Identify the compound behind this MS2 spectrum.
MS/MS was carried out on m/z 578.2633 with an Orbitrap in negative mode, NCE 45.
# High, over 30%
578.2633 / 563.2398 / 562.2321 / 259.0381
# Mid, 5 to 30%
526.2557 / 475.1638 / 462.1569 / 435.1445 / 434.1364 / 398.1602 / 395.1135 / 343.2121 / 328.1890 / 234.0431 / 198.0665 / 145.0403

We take [M-H]-, so the intact neutral weighs 578.2633 + 1.0073 = 579.2706 Da.
Elemental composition C30H38ClN7O3 (-3.3 ppm, RDBE 15), picked from 187 formulas within 5 ppm.
Fragments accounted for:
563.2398 C29H34ClN7O3-, loss of a methyl radical (CH3)
562.2321 C29H33ClN7O3-, loss of CH4
526.2557 C29H32N7O3-, loss of CH5Cl
475.1638 C25H24ClN6O2-, loss of C5H13NO
398.1602 C23H20N5O2-, loss of C7H17ClN2O
234.0431 C11H9ClN3O-, loss of C19H28N4O2
198.0665 C11H8N3O-, loss of C19H29ClN4O2
Identified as CNC(=O)c1ccccc1Nc1nc(Nc2ccc3c(c2OC)CCCC(N2CCN(CCO)CC2)C3)ncc1Cl (molecular formula C30H38ClN7O3).
